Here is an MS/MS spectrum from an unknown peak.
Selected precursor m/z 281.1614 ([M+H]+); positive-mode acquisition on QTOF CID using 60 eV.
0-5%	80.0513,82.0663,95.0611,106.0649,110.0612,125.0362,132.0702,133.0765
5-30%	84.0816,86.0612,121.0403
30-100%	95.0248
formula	C13H20N4O3
groups	carboxylic acid, urea, piperidine, pyrazole
smiles	CCN(C)C(=O)N1CCC(n2ccc(C(=O)O)n2)CC1
name	1-{1-[ethyl(methyl)carbamoyl]piperidin-4-yl}-1H-pyrazole-3-carboxylic acid
